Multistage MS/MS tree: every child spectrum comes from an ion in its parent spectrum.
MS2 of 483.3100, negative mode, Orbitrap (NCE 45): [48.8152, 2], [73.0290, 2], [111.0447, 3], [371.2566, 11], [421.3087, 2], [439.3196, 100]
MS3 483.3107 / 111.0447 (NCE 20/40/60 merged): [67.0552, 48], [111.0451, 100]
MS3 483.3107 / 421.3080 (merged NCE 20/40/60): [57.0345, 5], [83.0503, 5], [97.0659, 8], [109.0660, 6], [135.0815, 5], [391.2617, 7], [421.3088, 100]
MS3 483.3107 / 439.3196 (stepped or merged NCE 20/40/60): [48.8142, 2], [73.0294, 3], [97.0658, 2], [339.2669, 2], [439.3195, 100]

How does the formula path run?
C30H43O5-, minus C24H36O3 gives C6H7O2-
C30H43O5-, minus CH2O3 gives C29H41O2-
C30H43O5-, minus CO2 gives C29H43O3-
Which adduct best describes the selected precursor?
[M-H]-
Molecular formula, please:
C30H44O5
Resolved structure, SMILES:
CC(=CCCC(C(=O)O)C1CCC2(C)C3=C(CCC12C)C1(C)CCC(=O)C(C)(C)C1CC3)C(=O)O
Which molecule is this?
(24E)-3-Oxolanosta-8,24-diene-21,26-dioic acid
